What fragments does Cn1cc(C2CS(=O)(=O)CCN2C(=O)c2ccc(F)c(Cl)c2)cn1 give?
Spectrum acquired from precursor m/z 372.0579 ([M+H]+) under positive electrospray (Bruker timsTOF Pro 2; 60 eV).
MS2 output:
107.0605 / 6 "C6H7N2+" | 108.0680 / 8 "C6H8N2+" | 108.9844 / 8 "C6H2Cl+" | 109.0758 / 6 "C6H9N2+" | 128.9906 / 100 "C6H3ClF+" | 156.9858 / 89
Collision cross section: 188.6
